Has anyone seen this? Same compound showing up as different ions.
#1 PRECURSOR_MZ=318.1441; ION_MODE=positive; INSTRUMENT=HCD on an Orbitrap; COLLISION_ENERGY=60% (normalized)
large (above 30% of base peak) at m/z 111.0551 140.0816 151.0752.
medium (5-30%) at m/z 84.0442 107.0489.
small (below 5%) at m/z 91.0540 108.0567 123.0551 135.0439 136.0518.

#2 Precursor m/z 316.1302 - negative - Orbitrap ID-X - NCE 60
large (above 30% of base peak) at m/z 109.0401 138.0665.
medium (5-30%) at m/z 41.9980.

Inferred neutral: 317.1368 from 318.1441 as [M+H]+, 317.1375 from 316.1302 as [M-H]-
FORMULA: C16H19N3O4
FRAGMENTS: from the [M+H]+ precursor, 151.0752 C9H11O2+, 140.0816 C6H10N3O+, 111.0551 C5H7N2O+, 107.0489 C7H7O+, 91.0540 C7H7+
SMILES: COc1ccc(CC(=O)NCc2nc(=O)cc(C)[nH]2)cc1OC
